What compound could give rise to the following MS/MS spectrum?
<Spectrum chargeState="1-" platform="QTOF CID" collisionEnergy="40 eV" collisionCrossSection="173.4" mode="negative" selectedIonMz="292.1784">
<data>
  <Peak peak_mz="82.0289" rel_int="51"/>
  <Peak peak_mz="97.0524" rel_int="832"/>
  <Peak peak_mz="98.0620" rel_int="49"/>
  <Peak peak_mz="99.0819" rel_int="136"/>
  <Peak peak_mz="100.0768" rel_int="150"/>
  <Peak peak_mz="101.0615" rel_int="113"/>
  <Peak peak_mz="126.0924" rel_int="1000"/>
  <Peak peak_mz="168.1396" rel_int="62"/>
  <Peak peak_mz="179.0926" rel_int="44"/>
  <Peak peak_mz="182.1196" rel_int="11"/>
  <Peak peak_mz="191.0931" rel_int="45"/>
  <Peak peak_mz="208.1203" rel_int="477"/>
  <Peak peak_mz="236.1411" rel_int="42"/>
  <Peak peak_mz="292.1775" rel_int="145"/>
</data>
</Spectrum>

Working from [M-H]-: M = 292.1784 + 1.0073 = 293.1857 Da.
Neutral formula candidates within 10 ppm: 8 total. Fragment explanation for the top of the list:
C14H23N5O2 +1.7 ppm, 100%
C12H28N3O3P -3.9 ppm, 96%
C13H27NO6 +6.3 ppm, 97%
The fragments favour C14H23N5O2 (+1.7 ppm; RDBE 6).
Given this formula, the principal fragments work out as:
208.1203 C9H14N5O-, loss of C5H8O
126.0924 C7H12NO-, loss of C7H10N4O
100.0768 C5H10NO-, loss of C9H12N4O
99.0819 C6H11O-, loss of C8H11N5O
97.0524 C3H5N4-, loss of C11H17NO2
Solution: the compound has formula C14H23N5O2 and SMILES CCC(C)C(=O)N1CCCC(C(=O)Nc2ncnn2C)C1.
